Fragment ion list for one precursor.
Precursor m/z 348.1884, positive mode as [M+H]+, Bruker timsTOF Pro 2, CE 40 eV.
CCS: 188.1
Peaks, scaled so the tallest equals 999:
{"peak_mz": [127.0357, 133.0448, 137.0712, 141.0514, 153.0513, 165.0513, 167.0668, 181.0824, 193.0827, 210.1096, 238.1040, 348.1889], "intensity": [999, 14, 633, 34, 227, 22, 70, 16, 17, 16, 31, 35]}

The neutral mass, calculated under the [M+H]+ assumption, is 348.1884 - 1.0073 = 347.1811 Da.
Got 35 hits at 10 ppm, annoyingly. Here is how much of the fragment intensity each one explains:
C19H23F2N3O +0.6 ppm, 100%
C16H24F3N3O2 -2.7 ppm, 96%
C16H27F2N3OS -9.1 ppm, 96%
C19H23F2N3O (+0.6 ppm, RDBE 9) gives the best fit to the product ions.
Here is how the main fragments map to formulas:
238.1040 C13H14F2NO+, loss of C6H10N2
167.0668 C10H9F2+, loss of C9H15N3O
153.0513 C9H7F2+, loss of C10H17N3O
141.0514 C8H7F2+, loss of C11H17N3O
137.0712 C7H9N2O+, loss of C12H15F2N
127.0357 C7H5F2+, loss of C12H19N3O
Formula C19H23F2N3O - structure Cc1nn(C)c(C)c1C(=O)N1CCC(Cc2ccc(F)c(F)c2)CC1.
